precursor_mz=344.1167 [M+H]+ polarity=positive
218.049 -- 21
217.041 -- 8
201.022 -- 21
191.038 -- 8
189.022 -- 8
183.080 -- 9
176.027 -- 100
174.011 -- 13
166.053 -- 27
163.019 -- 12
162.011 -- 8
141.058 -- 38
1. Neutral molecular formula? C18H18ClN3O2
2. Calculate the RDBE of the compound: 11
3. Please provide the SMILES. COCC1(Cc2nc(Cc3ccc(Cl)c4cccnc34)no2)CC1
4. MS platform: Bruker timsTOF Pro 2
5. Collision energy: 60 eV
6. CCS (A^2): 173.8
